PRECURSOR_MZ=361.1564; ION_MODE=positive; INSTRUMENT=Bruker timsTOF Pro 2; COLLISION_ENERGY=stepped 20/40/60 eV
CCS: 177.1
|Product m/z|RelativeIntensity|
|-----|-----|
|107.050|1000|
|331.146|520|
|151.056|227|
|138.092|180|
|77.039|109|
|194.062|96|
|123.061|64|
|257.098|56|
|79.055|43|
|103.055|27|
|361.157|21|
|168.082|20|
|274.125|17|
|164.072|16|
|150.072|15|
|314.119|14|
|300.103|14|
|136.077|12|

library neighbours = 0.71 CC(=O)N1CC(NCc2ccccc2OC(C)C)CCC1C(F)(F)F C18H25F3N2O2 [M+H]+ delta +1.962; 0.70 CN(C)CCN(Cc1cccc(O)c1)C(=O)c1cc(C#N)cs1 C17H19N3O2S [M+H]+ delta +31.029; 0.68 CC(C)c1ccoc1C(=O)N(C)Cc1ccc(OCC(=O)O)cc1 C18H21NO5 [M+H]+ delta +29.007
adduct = [M+H]+
formula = C19H21FN2O4
neutral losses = CH2O (formaldehyde) to 331.146
diagnostic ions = 77.039 = phenyl
groups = phenol, urea, benzene ring, aryl fluoride
smiles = CN(Cc1cccc(O)c1)C(=O)NCCc1cc(F)cc2c1OCOC2
